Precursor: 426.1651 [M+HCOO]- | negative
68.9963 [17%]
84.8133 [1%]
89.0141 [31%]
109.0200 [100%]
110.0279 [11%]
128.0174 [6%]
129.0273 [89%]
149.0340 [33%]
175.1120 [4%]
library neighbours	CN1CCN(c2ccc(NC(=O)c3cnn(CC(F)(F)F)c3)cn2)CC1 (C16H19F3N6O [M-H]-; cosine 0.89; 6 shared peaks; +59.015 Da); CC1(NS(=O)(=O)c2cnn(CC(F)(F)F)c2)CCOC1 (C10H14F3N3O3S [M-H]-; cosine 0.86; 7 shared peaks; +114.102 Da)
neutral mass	381.1664
formula	C19H22F3N3O2
fragments	175.1120 C12H15O-; 149.0340 C5H4F3N2-; 129.0273 C5H3F2N2-; 109.0200 C5H2FN2-; 89.0141 C5HN2-; 68.9963 CF3-
groups	amide, methoxy, benzene ring, pyrazole, trifluoromethyl
smiles	FC(F)(F)Cn1cc(C(=O)NCC2(c3cccc(OC)c3)CCCC2)cn1
instrument	Bruker timsTOF Pro 2
collision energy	60 eV
ccs	193.5
